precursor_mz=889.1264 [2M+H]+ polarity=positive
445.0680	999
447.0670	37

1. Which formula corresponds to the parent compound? C18H15F3N2O6S
2. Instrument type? Bruker timsTOF Pro 2
3. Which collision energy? 20 eV
4. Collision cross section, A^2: 270.6
